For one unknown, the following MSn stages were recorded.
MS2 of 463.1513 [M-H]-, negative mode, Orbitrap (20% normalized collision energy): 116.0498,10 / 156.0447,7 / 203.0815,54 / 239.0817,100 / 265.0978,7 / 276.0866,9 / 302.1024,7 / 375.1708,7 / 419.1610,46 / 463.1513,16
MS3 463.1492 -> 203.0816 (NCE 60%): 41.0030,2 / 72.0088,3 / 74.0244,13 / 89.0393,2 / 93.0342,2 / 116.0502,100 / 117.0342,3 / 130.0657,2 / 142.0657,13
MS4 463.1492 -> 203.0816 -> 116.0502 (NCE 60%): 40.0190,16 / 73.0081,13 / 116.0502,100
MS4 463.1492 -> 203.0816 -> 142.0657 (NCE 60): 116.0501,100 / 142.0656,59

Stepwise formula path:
C25H23N2O7- -(C14H12O5)-> C11H11N2O2- -(C3H5NO2)-> C8H6N-
C25H23N2O7- -(C14H12O5)-> C11H11N2O2- -(CH3NO2)-> C10H8N-
- Predicted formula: C25H24N2O7
- Proper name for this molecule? EiM07-20344
- Molecular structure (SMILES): COc1cc(OC)c2c(C)c(CC(=O)NC(Cc3c[nH]c4ccccc34)C(=O)O)c(=O)oc2c1
